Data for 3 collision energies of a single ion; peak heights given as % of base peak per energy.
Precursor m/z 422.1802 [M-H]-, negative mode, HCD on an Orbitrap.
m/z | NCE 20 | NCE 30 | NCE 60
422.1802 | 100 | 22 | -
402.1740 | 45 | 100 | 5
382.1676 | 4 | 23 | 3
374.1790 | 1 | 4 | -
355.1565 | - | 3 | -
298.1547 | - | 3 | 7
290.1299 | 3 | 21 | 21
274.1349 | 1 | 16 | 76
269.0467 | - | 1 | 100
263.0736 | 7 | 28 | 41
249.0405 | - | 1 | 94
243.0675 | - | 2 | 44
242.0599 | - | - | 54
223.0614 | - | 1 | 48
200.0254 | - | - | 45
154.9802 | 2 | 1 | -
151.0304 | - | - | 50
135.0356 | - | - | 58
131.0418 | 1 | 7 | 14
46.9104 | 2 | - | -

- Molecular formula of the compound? C20H24F3N5O2
- Inferred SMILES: n1cc(C(=O)Nc2cc(NC(=O)CN3CCCCC3C)ccc2F)c(C(F)F)n1C
